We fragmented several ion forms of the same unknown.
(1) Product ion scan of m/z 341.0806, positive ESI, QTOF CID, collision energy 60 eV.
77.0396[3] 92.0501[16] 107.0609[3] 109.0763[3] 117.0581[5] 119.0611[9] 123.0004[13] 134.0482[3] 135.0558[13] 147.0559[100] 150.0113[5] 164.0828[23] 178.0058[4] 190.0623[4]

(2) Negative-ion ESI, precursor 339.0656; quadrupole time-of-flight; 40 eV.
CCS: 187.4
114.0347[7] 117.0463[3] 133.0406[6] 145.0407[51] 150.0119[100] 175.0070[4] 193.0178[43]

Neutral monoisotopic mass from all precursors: 340.0733 from 341.0806 as [M+H]+; 340.0729 from 339.0656 as [M-H]-.
Formula	C17H13ClN4O2
Fragments	from the [M-H]- precursor, 193.0178 C9H6ClN2O-, 150.0119 C8H5ClN-, 145.0407 C8H5N2O-, 133.0406 C7H5N2O-, 114.0347 C8H4N-
Smiles	O=C(NCc1ccc2[nH]c(=O)[nH]c2c1)c1cc2ccc(Cl)cc2[nH]1
